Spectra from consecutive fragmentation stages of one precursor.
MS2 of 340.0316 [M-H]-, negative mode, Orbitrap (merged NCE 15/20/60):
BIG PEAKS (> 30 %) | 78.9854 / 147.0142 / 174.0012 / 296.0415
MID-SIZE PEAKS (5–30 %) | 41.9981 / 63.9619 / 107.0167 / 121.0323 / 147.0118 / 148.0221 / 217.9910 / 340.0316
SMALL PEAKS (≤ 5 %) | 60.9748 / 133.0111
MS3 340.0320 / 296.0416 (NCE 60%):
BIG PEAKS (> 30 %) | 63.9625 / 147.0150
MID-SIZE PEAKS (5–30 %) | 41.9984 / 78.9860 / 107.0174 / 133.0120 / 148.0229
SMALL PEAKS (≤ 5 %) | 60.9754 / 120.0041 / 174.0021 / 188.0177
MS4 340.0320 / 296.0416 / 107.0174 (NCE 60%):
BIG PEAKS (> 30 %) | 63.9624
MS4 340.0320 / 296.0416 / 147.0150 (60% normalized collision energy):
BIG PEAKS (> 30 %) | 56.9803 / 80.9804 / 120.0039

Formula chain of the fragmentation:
C14H14NO5S2-, minus CO2 gives C13H14NO3S2-, minus C10H7NOS gives C3H7O2S-
C14H14NO5S2-, minus CO2 gives C13H14NO3S2-, minus C5H9O3S gives C8H5NS-
Which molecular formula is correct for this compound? C14H15NO5S2. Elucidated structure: CC(C)S(=O)(=O)CC(=O)Nc1ccc2sc(C(=O)O)cc2c1.
